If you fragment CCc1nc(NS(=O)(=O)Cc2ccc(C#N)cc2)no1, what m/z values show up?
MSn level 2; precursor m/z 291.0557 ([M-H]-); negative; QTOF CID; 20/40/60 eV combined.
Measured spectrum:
116.0511,1.00 "C8H6N-"
291.0554,0.16 "C12H11N4O3S-"
220.0182,0.10 "C9H6N3O2S-"
180.0121,0.08 "C8H6NO2S-"
